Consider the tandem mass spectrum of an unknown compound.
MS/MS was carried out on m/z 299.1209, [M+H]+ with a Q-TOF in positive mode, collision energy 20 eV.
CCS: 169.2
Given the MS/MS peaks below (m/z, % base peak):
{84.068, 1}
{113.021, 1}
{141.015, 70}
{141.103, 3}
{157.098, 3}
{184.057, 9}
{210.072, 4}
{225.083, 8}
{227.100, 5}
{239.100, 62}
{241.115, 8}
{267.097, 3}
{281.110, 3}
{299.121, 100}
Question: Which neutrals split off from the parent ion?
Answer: C3H6O2 (C3H6O2 (methyl acetate or propionic acid)) to 225.083
Question: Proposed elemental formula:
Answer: C14H16F2N2O3
Question: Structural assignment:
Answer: COCC(=O)N1CCN(C(=O)c2cc(F)cc(F)c2)CC1
